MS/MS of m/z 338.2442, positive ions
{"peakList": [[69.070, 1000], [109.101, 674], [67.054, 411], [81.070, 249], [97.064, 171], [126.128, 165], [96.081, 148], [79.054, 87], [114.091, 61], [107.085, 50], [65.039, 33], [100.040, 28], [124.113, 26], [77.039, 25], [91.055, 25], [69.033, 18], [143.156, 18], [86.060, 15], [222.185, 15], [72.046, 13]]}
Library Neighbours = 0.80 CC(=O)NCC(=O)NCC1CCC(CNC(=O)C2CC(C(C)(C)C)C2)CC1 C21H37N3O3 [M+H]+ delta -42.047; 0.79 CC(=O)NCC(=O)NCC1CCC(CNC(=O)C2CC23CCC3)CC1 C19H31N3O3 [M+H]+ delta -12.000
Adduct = [M+H]+
Candidate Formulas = C18H31N3O3 (+1.1 ppm), C17H36ClNO3 (-4.3 ppm), C15H35N3O3S (-8.9 ppm); 16 CHNOPSFCl formulas within 10 ppm
Formula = C18H31N3O3
Fragments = 109.101 C8H13+; 97.064 C6H9O+; 81.070 C6H9+; 69.070 C5H9+; 67.054 C5H7+
Smiles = CC(=O)NCC(=O)NCC1CCC(CNC(=O)C2(C)CCC2)CC1
Instrument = Bruker timsTOF Pro 2
Collision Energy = 60 eV
Ccs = 179.5
